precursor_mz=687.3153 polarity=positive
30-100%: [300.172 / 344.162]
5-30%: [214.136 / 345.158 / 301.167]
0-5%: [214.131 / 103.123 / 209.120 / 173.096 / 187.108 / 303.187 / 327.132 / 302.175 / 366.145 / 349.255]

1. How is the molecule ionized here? [2M+H]+
2. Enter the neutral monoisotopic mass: 343.1532
3. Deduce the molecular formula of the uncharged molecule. C18H21N3O4
4. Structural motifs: carboxylic acid; amide; methoxy; benzene ring; imidazole
5. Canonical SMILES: N(C(=O)C(C)(OC)C(=O)O)c1cccc(-c2cn3c(n2)CCCC3)c1
6. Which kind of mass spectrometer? Bruker timsTOF Pro 2
7. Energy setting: stepped 20/40/60 eV
